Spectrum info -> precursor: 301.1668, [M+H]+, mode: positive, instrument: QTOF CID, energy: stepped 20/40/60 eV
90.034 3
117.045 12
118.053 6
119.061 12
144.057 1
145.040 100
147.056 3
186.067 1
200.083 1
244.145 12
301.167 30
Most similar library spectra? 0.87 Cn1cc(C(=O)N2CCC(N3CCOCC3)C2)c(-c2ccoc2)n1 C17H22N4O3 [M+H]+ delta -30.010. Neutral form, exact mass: 300.1586. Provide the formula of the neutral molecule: C16H20N4O2. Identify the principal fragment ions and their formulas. 244.145 C14H18N3O+, 145.040 C8H5N2O+, 117.045 C7H5N2+. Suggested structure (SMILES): CCC1(CC)CNC(=O)C1NC(=O)c1c[nH]c2ncccc12. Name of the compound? N-(4,4-diethyl-2-oxopyrrolidin-3-yl)-1H-pyrrolo[2,3-b]pyridine-3-carboxamide.
